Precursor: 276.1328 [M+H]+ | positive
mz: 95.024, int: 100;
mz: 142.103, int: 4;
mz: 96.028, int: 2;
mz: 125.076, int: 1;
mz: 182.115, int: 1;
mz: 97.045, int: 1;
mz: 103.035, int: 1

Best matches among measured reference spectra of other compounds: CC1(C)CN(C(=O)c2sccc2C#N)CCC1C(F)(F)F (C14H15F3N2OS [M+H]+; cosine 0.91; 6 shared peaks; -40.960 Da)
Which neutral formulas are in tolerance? C9H17F4N3O2 (-0.6 ppm), C10H21F3NO2P (-2.5 ppm), C12H16F3N3O (+3.6 ppm), C10H21N5S2 (+6.1 ppm), C9H20F3N3OS (-8.7 ppm); 16 CHNOPSFCl formulas within 10 ppm
Assigned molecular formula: C12H16F3N3O
Major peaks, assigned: 142.103 C8H13FN+; 95.024 C4H3N2O+
What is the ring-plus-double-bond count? 5
Substructures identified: amide, piperidine, pyrazole, trifluoromethyl
Propose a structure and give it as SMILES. CC1(C)CN(C(=O)c2cc[nH]n2)CCC1C(F)(F)F
Instrument: Bruker timsTOF Pro 2
Energy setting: 60 eV
CCS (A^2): 154.7
